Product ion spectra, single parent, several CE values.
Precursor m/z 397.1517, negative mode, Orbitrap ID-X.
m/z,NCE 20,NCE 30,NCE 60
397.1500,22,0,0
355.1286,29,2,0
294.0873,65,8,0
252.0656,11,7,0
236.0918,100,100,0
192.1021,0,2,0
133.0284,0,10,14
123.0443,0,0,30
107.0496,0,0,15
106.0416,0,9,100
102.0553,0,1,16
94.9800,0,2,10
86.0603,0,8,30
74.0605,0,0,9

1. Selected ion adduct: [M-H]-
2. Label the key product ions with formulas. 294.0873 C16H12N3O3-, 236.0918 C12H14NO4-, 107.0496 C7H7O-
3. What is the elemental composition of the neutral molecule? C20H22N4O5
4. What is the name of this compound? Camostat Mesilate
5. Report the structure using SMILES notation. CN(C)C(=O)COC(=O)Cc1ccc(OC(=O)c2ccc(N=C(N)N)cc2)cc1
